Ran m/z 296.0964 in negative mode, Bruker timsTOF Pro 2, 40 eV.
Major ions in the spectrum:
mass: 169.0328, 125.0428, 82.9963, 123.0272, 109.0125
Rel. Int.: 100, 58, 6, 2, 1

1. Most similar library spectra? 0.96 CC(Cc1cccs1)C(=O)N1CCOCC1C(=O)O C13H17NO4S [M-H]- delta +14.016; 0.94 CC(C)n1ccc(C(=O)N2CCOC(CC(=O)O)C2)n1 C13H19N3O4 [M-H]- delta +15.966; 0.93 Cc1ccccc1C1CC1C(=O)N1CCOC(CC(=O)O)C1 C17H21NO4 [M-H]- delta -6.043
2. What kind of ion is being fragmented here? [M-H]-
3. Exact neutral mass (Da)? 297.1035
4. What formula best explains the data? C14H19NO4S
5. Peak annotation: 125.0428 C7H9S-; 82.9963 C4H3S-
6. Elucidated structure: CC(Cc1cccs1)C(=O)N1CCOC(CC(=O)O)C1
